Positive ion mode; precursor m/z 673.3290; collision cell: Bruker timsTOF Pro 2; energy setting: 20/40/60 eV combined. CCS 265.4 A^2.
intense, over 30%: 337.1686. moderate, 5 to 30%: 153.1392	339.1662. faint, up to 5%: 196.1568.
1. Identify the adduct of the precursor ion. [2M+H]+
2. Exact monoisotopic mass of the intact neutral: 336.1605
3. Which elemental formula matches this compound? C18H25ClN2O2
4. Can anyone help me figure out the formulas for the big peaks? 337.1686 C18H26ClN2O2+, 153.1392 C9H17N2+
5. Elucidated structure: Cc1cccc(Cl)c1OCC(=O)N1CCC2(CCN(C)CC2)C1
